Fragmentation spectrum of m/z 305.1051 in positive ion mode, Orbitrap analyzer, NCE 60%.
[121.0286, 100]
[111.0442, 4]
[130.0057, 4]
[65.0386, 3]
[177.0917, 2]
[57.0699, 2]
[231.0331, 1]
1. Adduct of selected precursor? [M+H]+
2. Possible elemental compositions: C16H17ClN2O2 (-0.1 ppm), C9H16F4N4OS (-0.9 ppm), C8H19Cl2FN6O (-1.0 ppm), C11H18Cl2N6 (+2.7 ppm), C11H17ClF4N2O (+4.2 ppm); 24 CHNOPSFCl formulas within 5 ppm
3. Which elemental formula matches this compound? C16H17ClN2O2
4. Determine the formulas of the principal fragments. 121.0286 C7H5O2+
5. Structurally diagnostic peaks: 57.0699 = butyl cation
6. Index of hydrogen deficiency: 9
7. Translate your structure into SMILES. CCCCOc1ccc(C(=O)Nc2ccc(Cl)cn2)cc1
